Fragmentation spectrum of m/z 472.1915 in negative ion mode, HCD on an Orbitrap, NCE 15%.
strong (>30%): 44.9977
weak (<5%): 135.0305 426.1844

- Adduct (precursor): [M+HCOO]-
- Candidate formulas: C14H31FN7O3PS (+0.5 ppm), C23H29N3O3S (+0.8 ppm), C14H29F4N3O7 (-2.0 ppm); 63 CHNOPSFCl formulas within 5 ppm
- Which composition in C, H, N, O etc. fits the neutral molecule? C23H29N3O3S
- Structural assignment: CN(C)S(=O)(=O)c1cccc2c1CCN(C(=O)NCC1(Cc3ccccc3)CC1)C2
